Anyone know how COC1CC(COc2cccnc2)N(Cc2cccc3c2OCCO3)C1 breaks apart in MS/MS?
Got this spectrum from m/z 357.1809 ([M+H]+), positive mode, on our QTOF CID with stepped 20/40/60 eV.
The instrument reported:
77.0390	6
91.0547	4
93.0703	3
103.0547	4
105.0340	5
121.0655	3
149.0605	100
244.0974	21
357.1809	41
